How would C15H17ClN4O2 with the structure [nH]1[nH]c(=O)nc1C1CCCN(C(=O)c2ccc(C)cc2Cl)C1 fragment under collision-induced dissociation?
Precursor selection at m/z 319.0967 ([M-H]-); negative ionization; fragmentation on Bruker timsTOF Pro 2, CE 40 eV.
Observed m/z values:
peak;mz;relative abundance [%];Ion
1;138.067;5;C6H8N3O-
2;165.077;38;C7H9N4O-
3;165.082;13;
4;167.094;100;C7H11N4O-
5;193.068;6;
6;193.075;6;
7;319.098;63;C15H16ClN4O2-
